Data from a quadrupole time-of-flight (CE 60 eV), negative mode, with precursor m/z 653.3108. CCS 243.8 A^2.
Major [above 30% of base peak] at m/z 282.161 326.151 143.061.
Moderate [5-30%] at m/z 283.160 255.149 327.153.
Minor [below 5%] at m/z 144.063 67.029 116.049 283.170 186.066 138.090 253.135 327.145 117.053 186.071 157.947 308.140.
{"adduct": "[2M-H]-", "formula": "C18H21N3O3", "precursor_ion": "C36H41N6O6-", "fragments": "326.151 C18H20N3O3-; 282.161 C17H20N3O-; 143.061 C9H7N2-", "rdbe": "10", "smiles": "O=C(O)CCC1CCCCN1C(=O)c1cccc(-n2cccn2)c1"}
